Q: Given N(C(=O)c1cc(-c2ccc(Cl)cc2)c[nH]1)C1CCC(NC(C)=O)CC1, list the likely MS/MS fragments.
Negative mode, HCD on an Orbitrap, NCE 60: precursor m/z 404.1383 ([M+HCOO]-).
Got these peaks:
below 5%: 58.0293 [C2H4NO-], 358.1323 [C19H21ClN3O2-]
5-30%: 41.9981 [CNO-], 219.0323 [C11H8ClN2O-]
above 30% of base peak: 176.0265 [C10H7ClN-]
